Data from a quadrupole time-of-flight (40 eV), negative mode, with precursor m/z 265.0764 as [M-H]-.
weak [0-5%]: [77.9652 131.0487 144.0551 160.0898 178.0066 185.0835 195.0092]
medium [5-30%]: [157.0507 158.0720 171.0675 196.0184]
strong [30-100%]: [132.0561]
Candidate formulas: C11H14N4O2S (-0.3 ppm), C10H16ClFN2O3 (+1.2 ppm), C6H15ClN8S (+3.0 ppm), C8H12F2N4O4 (+3.8 ppm); 26 CHNOPSFCl formulas within 10 ppm. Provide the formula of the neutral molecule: C11H14N4O2S. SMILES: Cn1ncc2cc(S(=O)(=O)NC3(C)CC3)cnc21.
